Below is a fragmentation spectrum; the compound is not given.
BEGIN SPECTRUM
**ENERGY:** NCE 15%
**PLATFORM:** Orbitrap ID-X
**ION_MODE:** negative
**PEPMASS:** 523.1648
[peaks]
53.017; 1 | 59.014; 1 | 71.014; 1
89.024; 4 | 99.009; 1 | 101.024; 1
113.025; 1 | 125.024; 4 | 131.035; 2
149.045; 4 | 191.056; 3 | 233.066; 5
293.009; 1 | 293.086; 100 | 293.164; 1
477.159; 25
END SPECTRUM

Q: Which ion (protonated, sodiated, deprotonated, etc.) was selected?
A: [M+HCOO]-
Q: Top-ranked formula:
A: C20H30O13
Q: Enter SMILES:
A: COc1cc(OC2OC(COC3OCC(O)C(O)C3O)C(O)C(O)C2O)cc(OC)c1OC
